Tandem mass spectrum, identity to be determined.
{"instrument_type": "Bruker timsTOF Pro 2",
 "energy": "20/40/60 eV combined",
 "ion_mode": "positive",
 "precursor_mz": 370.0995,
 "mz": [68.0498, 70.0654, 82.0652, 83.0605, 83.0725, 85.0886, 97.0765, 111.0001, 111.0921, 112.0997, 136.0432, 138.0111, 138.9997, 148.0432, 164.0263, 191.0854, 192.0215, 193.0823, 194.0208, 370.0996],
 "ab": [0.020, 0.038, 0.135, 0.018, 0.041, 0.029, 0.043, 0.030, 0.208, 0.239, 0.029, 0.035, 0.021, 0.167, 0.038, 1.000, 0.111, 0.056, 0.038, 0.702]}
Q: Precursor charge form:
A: [M+H]+
Q: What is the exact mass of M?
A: 369.0914
Q: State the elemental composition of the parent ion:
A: C16H21ClN3O3S+
Q: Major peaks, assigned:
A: 192.0215 C10H7ClNO+, 148.0432 C5H10NO2S+, 112.0997 C6H12N2+, 111.0921 C6H11N2+, 97.0765 C5H9N2+, 83.0725 C5H9N+, 82.0652 C5H8N+, 70.0654 C4H8N+
Q: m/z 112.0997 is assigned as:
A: C6H12N2+
Q: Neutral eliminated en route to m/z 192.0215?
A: C6H14N2O2S
Q: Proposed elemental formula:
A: C16H20ClN3O3S
Q: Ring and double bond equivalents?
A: 8
Q: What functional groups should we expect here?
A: tertiary amine, sulfonamide, benzene ring, aryl chloride
Q: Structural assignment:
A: CS(=O)(=O)N1CCCN(Cc2cc(-c3ccc(Cl)cc3)no2)CC1
Q: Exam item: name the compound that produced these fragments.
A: 1-{[3-(4-chlorophenyl)-1,2-oxazol-5-yl]methyl}-4-methanesulfonyl-1,4-diazepane
